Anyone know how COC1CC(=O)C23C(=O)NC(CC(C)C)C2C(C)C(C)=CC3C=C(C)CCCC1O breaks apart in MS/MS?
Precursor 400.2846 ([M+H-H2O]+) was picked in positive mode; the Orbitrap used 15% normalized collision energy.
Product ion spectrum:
138.0914 (54) / 166.0864 (43) / 187.1485 (42) / 203.1799 (14) / 211.1485 (28) / 218.1179 (36) / 229.1592 (17) / 298.1808 (38) / 350.2484 (77) / 368.2591 (95) / 382.2756 (17) / 400.2856 (100)
